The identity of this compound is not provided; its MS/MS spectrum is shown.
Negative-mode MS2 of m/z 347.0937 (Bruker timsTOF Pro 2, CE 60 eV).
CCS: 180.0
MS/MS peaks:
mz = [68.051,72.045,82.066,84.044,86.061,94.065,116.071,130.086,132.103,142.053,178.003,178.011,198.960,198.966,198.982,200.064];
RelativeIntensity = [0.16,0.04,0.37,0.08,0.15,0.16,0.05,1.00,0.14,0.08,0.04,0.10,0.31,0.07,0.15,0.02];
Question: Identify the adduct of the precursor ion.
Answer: [M-H]-
Question: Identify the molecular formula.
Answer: C15H22Cl2N2O3
Question: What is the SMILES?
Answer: CC(O)CN(C(=O)NC(C)c1cc(Cl)ccc1Cl)C(C)CO
Question: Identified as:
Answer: 1-[(1R)-1-(2,5-dichlorophenyl)ethyl]-3-(1-hydroxypropan-2-yl)-3-(2-hydroxypropyl)urea
